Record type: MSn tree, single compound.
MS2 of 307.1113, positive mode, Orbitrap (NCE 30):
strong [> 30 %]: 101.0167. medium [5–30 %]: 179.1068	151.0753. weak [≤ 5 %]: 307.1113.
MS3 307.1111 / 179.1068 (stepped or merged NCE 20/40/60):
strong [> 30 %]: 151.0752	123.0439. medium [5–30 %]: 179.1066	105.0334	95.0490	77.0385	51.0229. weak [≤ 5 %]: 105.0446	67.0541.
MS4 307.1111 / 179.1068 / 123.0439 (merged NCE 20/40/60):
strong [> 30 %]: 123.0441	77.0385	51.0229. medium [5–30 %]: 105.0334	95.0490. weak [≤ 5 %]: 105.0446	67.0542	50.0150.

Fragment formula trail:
C15H19N2O3S+, minus C4H4N2OS gives C11H15O2+, minus C4H8 gives C7H7O2+
1. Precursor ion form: [M+H]+
2. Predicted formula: C15H18N2O3S
3. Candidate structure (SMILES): c1(CC(=O)Nc2nccs2)ccc(OCC)c(OCC)c1
